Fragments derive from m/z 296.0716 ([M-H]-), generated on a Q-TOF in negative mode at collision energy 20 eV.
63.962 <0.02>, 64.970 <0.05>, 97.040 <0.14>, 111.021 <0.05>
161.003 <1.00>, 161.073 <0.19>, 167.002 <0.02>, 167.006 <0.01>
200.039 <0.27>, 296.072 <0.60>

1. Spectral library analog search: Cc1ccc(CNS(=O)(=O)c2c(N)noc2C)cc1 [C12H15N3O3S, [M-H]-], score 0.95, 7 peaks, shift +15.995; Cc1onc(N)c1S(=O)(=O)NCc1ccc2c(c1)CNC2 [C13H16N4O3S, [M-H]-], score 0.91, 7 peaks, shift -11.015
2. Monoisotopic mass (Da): 297.0783
3. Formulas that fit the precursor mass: C12H12F5NO2 (+0.2 ppm), C12H15N3O4S (+1.8 ppm), C13H16NO5P (+7.6 ppm), C11H18F2NO2PS (+8.4 ppm), C9H19N3O4S2 (-9.5 ppm); 45 CHNOPSFCl formulas within 10 ppm
4. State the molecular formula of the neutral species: C12H15N3O4S
5. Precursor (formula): C12H14N3O4S-
6. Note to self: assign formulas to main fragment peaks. 200.039 C8H10NO3S-; 161.003 C4H5N2O3S-; 97.040 C4H5N2O-
7. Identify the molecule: 3-amino-N-[(4-methoxyphenyl)methyl]-5-methyl-1,2-oxazole-4-sulfonamide
8. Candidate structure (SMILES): COc1ccc(CNS(=O)(=O)c2c(N)noc2C)cc1
